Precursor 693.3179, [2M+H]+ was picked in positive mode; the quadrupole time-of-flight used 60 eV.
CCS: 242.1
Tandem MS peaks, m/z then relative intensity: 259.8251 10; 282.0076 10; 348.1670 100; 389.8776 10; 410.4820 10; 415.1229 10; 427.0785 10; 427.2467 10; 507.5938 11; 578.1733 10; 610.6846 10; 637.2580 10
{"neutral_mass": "346.1560", "formula": "C18H23ClN4O", "precursor_ion": "C36H47Cl2N8O2+", "rdbe": "9"}
